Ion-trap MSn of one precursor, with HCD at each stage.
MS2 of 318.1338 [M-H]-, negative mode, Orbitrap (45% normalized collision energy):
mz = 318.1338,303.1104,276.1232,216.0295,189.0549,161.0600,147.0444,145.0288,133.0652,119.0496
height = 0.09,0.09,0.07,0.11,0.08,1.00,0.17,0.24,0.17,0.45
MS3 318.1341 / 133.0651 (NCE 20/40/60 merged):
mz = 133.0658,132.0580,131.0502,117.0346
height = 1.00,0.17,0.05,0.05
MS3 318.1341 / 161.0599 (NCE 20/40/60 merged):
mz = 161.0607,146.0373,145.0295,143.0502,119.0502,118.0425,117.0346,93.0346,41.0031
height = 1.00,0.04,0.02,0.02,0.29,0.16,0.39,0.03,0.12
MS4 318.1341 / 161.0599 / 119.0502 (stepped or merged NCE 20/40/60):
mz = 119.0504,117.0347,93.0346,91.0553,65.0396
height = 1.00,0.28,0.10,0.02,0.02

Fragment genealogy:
C17H20NO5-, minus C8H11NO4 gives C9H9O-
C17H20NO5-, minus C7H11NO3 gives C10H9O2-, minus C2H2O gives C8H7O-
FORMULA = C17H21NO5
SMILES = CCOCCCN1C(=O)C(O)=C(C(C)=O)C1c1ccc(O)cc1
NAME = 4-acetyl-1-(3-ethoxypropyl)-3-hydroxy-5-(4-hydroxyphenyl)-1,5-dihydro-2H-pyrrol-2-one
